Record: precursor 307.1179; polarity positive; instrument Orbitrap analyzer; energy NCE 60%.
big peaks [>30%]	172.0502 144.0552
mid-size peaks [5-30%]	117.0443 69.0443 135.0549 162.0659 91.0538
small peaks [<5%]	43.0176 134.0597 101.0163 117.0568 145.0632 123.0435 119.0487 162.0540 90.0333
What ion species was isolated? [M+H]+. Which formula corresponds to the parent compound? C17H14N4O2. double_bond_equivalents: 13. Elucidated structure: CC(=O)c1cccc(NC(=O)c2ccc(-n3cccn3)nc2)c1.
